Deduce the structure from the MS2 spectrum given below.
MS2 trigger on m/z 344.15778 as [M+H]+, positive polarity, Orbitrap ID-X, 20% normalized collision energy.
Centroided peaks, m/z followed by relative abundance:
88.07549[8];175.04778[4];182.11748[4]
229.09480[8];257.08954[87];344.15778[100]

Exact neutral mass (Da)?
343.1508
Write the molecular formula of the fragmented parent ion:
C16H21F3N3O2+
Q: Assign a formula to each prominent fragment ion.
257.08954 C12H12F3N2O+; 229.09480 C11H12F3N2+; 182.11748 C10H16NO2+; 175.04778 C7H6F3N2+; 88.07549 C4H10NO+
Annotation, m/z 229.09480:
C11H12F3N2+
Determine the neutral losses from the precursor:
C4H9NO (morpholine) to 257.08954
Identify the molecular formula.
C16H20F3N3O2
Total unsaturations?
7
Can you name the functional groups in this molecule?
amide, pyridine, piperidine, morpholine, trifluoromethyl
SMILES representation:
C1COCCN1C(=O)C1CCN(c2ncccc2C(F)(F)F)CC1
